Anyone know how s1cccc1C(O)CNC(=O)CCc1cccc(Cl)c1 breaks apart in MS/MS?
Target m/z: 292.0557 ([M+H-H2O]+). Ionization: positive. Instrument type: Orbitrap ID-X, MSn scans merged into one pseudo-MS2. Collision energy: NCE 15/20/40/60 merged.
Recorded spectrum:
mass       INTENSITY  assignment
--------------------------------
53.039     44
55.054     60
65.039     220
66.046     53
67.042     96         C4H5N+
82.065     117
92.049     43
93.057     275
95.049     35
97.011     324        C5H5S+
99.026     308        C5H7S+
103.054    217        C8H7+
125.016    39         C7H6Cl+
126.037    1000       C6H8NS+
139.031    218        C8H8Cl+
292.056    146        C15H15ClNOS+
